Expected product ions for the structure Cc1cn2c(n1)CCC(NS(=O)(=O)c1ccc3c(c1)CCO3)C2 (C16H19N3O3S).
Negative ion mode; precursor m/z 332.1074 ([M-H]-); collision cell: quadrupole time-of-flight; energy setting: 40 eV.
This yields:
MZ	118.0417	119.0496	134.0375	134.0626	183.0122	198.0232	238.0546	332.1091
rel_int	30	84	28	30	257	1000	64	252
CCS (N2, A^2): 182.7
